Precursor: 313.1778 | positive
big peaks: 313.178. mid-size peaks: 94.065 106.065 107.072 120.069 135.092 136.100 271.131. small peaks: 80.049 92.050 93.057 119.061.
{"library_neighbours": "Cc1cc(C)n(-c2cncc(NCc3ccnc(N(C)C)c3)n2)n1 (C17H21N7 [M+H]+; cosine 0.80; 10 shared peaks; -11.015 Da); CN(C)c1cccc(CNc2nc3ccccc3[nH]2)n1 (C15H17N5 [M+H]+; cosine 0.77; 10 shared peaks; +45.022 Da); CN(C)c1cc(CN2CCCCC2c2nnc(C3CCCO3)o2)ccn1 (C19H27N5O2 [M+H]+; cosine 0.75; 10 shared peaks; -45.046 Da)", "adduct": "[M+H]+", "candidate_formulas": "C16H20N6O (+2.1 ppm), C12H28N2O5S (-4.4 ppm), C13H24N6OS (-8.7 ppm); 31 CHNOPSFCl formulas within 10 ppm", "formula": "C16H20N6O", "fragments": "271.131 C13H15N6O+, 136.100 C8H12N2+, 135.092 C8H11N2+, 120.069 C7H8N2+, 106.065 C7H8N+, 94.065 C6H8N+, 93.057 C6H7N+, 80.049 C5H6N+", "smiles": "CC(C)n1ncc2c(=O)n(Cc3ccnc(N(C)C)c3)cnc21", "instrument": "Bruker timsTOF Pro 2", "collision_energy": "20/40/60 eV combined", "ccs": "180.5"}
